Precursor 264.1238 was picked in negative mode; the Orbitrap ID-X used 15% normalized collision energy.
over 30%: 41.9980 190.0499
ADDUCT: [M-H]-
CANDIDATE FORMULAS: C12H21F2NOS (-0.4 ppm), C14H19NO4 (-1.3 ppm), C9H20ClN5O2 (+2.0 ppm), C8H20N5O3P (+2.6 ppm), C15H20FNS (+3.9 ppm); 7 CHNOPSFCl formulas within 5 ppm
FORMULA: C14H19NO4
FRAGMENTS: 41.9980 CNO-
DIAGNOSTIC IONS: 41.9980 = cyanate
SMILES: CC(C)(C)OC(=O)NC(CC(=O)O)c1ccccc1
